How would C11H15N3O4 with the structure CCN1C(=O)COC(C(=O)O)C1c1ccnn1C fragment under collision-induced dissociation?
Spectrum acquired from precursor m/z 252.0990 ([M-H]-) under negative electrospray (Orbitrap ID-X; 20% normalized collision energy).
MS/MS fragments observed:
S (>30%):
150.1034 [C8H12N3-]; 75.0083 [C2H3O3-]
M (5-30%):
252.0993 [C11H14N3O4-]; 102.0557 [C4H8NO2-]; 123.0562 [C6H7N2O-]
W (<5%):
208.1089 [C10H14N3O2-]
